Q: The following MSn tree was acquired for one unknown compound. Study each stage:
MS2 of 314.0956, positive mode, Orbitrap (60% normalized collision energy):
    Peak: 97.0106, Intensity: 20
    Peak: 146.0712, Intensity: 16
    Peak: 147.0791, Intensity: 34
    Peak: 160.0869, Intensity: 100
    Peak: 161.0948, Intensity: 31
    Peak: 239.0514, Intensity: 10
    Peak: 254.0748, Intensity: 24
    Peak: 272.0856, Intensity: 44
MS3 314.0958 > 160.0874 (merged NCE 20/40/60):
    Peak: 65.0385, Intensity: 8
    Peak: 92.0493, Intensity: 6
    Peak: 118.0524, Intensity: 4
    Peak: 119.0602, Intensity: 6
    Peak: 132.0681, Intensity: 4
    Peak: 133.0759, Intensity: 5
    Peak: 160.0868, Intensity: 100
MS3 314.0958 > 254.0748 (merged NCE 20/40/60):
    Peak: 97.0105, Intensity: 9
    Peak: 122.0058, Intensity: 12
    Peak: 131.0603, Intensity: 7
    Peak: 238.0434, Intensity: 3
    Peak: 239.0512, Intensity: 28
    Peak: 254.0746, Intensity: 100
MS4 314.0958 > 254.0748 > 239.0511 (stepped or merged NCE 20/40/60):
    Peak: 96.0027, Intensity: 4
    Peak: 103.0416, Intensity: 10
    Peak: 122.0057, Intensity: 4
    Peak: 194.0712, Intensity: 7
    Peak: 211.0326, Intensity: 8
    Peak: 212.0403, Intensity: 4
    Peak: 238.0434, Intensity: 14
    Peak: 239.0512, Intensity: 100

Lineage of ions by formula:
C16H16N3O2S+ -(C7H6O2S)-> C9H10N3+
C16H16N3O2S+ -(C2H4O2)-> C14H12N3S+ -(CH3)-> C13H9N3S+
- Fragmented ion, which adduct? [M+H]+
- Which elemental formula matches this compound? C16H15N3O2S
- In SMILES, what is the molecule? CC(=O)N=c1n(C)c2ccccc2n1CC(=O)c1cccs1
